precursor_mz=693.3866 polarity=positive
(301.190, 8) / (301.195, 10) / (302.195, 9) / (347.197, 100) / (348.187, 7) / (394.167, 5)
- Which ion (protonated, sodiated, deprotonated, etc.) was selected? [2M+H]+
- Uncharged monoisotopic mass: 346.1893
- Based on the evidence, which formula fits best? C19H26N2O4
- The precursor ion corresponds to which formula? C38H53N4O8+
- Fragment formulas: 347.197 C19H27N2O4+; 301.190 C18H25N2O2+
- Best-matching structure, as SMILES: Cc1ccccc1C1(CNC(=O)C2CCC(C(=O)O)N2)CCOCC1
- So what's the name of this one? (2S,5R)-5-({[4-(2-methylphenyl)oxan-4-yl]methyl}carbamoyl)pyrrolidine-2-carboxylic acid
- MS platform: Bruker timsTOF Pro 2
- Which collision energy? 40 eV
- CCS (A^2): 267.0
